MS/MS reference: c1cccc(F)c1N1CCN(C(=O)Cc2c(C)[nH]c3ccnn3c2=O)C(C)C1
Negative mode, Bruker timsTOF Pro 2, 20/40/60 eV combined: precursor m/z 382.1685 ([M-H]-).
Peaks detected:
mz	382.169	188.047	160.052	132.045
I	100	60	42	7
CCS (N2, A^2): 188.7
